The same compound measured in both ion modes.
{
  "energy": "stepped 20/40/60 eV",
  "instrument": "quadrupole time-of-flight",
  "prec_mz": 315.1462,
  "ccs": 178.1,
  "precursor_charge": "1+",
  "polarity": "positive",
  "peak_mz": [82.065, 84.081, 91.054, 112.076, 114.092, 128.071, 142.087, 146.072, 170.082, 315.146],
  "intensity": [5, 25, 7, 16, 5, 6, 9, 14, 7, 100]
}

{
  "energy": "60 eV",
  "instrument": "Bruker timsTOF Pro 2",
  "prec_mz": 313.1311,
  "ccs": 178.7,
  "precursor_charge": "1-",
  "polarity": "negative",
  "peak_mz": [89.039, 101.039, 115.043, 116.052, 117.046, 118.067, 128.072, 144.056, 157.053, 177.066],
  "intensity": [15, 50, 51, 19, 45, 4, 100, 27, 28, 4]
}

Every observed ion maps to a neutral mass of 314.1389 from 315.1462 as [M+H]+; 314.1384 from 313.1311 as [M-H]-.
Write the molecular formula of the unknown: C16H18N4O3
Main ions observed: from the [M+H]+ precursor, 170.082 C8H12NO3+, 146.072 C8H8N3+, 142.087 C7H12NO2+, 112.076 C6H10NO+, 84.081 C5H10N+
Can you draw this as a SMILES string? O=C(O)C1CCCCN1C(=O)Cn1cc(-c2ccccc2)nn1
